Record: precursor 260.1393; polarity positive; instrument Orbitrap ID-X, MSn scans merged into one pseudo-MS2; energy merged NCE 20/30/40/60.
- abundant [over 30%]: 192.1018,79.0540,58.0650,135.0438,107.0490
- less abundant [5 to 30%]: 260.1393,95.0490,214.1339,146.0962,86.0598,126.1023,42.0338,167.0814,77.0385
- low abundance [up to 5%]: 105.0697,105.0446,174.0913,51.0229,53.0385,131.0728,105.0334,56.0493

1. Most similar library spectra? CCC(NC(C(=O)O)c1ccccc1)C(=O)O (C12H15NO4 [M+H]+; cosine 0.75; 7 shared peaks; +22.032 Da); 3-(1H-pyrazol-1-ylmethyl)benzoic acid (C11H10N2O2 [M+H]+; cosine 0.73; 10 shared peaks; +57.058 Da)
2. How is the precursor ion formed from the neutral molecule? [M+H]+
3. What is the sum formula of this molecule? C14H17N3O2
4. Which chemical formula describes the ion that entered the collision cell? C14H18N3O2+
5. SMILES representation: CN(CCn1cccn1)C(C(=O)O)c1ccccc1
